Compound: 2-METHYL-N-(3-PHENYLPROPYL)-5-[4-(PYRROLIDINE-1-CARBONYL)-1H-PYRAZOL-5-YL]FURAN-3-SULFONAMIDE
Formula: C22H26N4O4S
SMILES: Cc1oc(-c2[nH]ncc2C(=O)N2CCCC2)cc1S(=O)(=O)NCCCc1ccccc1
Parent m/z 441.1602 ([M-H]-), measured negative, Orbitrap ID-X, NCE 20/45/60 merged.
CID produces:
>30%:
63.9619 [O2S-],64.9697 [HO2S-],198.0589 [C9H12NO2S-],242.0930 [C13H12N3O2-],441.1599 [C22H25N4O4S-]
5-30%:
164.0823 [C8H10N3O-],172.0271,202.0978 [C11H12N3O-],214.0983 [C12H12N3O-],244.1085 [C13H14N3O2-],335.1879
<5%:
200.0814
